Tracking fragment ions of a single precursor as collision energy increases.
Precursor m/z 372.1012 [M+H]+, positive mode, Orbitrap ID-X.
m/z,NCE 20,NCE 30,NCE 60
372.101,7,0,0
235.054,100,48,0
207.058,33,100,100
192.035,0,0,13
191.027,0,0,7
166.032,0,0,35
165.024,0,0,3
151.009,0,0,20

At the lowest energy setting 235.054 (C11H11N2O2S+) is the base peak; at the highest, 207.058 (C10H11N2OS+) is.
fragments: 235.054 C11H11N2O2S+; 207.058 C10H11N2OS+; 192.035 C9H8N2OS+; 166.032 C8H8NOS+; 151.009 C7H5NOS+
formula: C18H17N3O4S
smiles: COc1cccc2sc(N(C)CC(=O)Nc3ccc4c(c3)OCO4)nc12
